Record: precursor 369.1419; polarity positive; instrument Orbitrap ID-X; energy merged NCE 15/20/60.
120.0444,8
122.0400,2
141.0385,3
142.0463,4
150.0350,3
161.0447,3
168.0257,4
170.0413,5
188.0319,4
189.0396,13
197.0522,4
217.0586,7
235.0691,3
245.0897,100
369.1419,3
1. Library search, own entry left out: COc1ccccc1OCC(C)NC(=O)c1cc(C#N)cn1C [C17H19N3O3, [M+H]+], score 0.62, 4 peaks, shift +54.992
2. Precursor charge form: [M+H]+
3. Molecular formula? C18H19F3N2O3
4. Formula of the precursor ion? C18H20F3N2O3+
5. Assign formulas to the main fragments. 245.0897 C11H12F3N2O+, 189.0396 C8H6F3NO+, 120.0444 C7H6NO+
6. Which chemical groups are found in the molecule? methoxy, benzene ring, trifluoromethyl
7. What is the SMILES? COc1ccc(OCCCn2nc(C3CC3)cc(C(F)(F)F)c2=O)cc1
